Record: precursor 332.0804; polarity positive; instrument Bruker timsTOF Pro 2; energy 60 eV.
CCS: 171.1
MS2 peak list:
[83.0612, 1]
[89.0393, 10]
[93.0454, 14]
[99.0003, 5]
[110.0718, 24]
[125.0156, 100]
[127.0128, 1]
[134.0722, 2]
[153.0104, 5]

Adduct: [M+H]+
Formula: C16H14ClN3O3
Groups: amide; benzene ring; pyridine; aryl chloride
Smiles: CC(=O)Nc1cccnc1NC(=O)C1COc2ccc(Cl)cc21
